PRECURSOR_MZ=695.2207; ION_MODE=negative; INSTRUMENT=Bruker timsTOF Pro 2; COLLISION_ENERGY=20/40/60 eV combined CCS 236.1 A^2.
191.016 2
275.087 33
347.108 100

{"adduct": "[2M-H]-", "formula": "C17H20N2O4S", "rdbe": "9"}
